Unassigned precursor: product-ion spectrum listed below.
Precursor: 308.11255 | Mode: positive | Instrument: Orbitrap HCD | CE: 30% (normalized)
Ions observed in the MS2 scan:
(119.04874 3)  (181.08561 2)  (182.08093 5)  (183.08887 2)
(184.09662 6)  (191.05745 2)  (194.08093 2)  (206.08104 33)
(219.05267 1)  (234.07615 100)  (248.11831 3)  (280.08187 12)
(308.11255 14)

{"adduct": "[M+H]+", "fragments": "280.08187 C13H14NO6+; 234.07615 C12H12NO4+; 206.08104 C11H12NO3+", "formula": "C15H17NO6", "groups": "ester; methoxy; benzene ring", "smiles": "CCOC(=O)c1cc(-c2c(OC)cc(OC)cc2OC)no1", "name": "ethyl 3-(2,4,6-trimethoxyphenyl)isoxazole-5-carboxylate"}
